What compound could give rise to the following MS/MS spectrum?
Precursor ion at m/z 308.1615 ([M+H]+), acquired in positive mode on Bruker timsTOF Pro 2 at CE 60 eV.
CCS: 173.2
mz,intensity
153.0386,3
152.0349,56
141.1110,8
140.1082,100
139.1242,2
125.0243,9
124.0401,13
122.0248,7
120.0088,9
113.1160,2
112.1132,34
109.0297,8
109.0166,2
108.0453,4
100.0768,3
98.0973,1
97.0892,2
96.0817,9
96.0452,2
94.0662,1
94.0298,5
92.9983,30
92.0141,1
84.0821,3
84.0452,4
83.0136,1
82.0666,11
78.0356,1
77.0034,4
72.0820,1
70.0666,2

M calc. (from [M+H]+): 308.1615 - 1.0073 = 307.1542 Da
Q: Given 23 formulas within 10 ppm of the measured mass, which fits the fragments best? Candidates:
C15H21N3O4 +3.3 ppm, 92%
C9H22N7O3P +6.7 ppm, 77%
C20H21NO2 -9.8 ppm, 72%
Of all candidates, C15H21N3O4 explains the product ions best (+3.3 ppm, RDBE 7).
Interpretation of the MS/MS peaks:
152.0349 C7H6NO3+, loss of C8H16N2O
140.1082 C8H14NO+, loss of C7H8N2O3
124.0401 C6H6NO2+, loss of C9H16N2O2
112.1132 C7H14N+, loss of C8H8N2O4
92.9983 C5HO2+, loss of C10H21N3O2
Bond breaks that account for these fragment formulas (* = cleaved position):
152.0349 *C(=O)c1c[nH]c(=O)cc1OC
140.1082 *CC(C)N1CCCCC1=O
124.0401 *c1c[nH]c(=O)cc1OC
Match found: C15H21N3O4 / COc1cc(=O)[nH]cc1C(=O)NCC(C)N1CCCCC1=O
